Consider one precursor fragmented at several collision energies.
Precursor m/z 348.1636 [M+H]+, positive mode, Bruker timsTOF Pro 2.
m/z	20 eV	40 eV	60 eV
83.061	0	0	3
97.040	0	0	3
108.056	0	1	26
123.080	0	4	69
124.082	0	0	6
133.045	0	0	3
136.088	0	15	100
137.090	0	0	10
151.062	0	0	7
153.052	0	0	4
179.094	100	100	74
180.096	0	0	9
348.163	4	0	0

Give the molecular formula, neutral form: C17H19F2N5O
Which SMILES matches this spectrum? O=C(NCCc1nnc2n1CCC2)N1CCc2c(F)cc(F)cc2C1
